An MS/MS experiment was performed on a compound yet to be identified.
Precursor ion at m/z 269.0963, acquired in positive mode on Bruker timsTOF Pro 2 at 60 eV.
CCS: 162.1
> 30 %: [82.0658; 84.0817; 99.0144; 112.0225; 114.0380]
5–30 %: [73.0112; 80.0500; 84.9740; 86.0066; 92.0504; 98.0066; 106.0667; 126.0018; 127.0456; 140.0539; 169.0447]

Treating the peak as [M+H]+ leaves a neutral of 269.0963 - 1.0073 = 268.0890 Da.
Entry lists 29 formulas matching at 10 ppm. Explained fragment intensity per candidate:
C9H17FN2O4S -1.1 ppm, 93%
C12H16N2O3S +3.2 ppm, 100%
C10H13FN6S -6.0 ppm, 93%
m/z 169.0447 cannot arise from C10H13FN6S, but from C12H16N2O3S it is readily C7H9N2OS+.
With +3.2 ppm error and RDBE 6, C12H16N2O3S fits the fragments better than the alternatives.
Assign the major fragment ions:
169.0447 C7H9N2OS+, loss of C5H8O2
114.0380 C5H8NS+, loss of C7H9NO3
112.0225 C5H6NS+, loss of C7H11NO3
99.0144 C4H5NS+, loss of C8H12NO3
98.0066 C4H4NS+, loss of C8H13NO3
92.0504 C6H6N+, loss of C6H11NO3S
86.0066 C3H4NS+, loss of C9H13NO3
84.0817 C5H10N+, loss of C7H7NO3S
82.0658 C5H8N+, loss of C7H9NO3S
Each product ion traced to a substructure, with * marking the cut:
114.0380 *c1cnc(CC)s1
112.0225 *c1cnc(CC)s1
99.0144 *Cc1ncc(*)s1
98.0066 *Cc1ncc(*)s1
We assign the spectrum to 1-(2-ethyl-1,3-thiazole-5-carbonyl)-3-methylpyrrolidine-3-carboxylic acid, formula C12H16N2O3S, SMILES C1CC(C)(C(=O)O)CN1C(=O)c1cnc(CC)s1.
